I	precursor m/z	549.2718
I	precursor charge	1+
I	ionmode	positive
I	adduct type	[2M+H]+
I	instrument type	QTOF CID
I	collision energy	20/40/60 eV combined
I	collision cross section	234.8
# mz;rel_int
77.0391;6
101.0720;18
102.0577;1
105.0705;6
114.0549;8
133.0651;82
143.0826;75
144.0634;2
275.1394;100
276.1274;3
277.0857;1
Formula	C15H18N2O3
Fragments	275.1394 C15H19N2O3+; 143.0826 C6H11N2O2+; 133.0651 C9H9O+; 114.0549 C5H8NO2+; 105.0705 C8H9+; 101.0720 C4H9N2O+; 77.0391 C6H5+
Name	1-acetyl-N-(4-hydroxy-2,3-dihydro-1H-inden-1-yl)azetidine-3-carboxamide
Smiles	c12cccc(O)c1CCC2NC(=O)C1CN(C(C)=O)C1
